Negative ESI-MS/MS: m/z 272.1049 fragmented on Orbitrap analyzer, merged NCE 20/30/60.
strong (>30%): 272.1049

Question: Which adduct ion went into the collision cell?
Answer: [M-H]-
Question: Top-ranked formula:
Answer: C14H15N3O3
